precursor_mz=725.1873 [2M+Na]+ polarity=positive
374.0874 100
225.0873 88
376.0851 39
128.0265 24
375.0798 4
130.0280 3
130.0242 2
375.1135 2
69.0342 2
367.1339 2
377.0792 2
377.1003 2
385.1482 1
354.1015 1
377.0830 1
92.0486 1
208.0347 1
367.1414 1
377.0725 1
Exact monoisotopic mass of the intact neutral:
351.0986
Candidate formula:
C16H18ClN3O4
Hydrogen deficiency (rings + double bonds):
9
Which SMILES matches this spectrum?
CCCCN1C(=O)C(=O)N(CCC(=O)Nc2ccccc2Cl)C1=O
Instrument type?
Bruker timsTOF Pro 2
CE:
60 eV
Collision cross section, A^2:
251.6
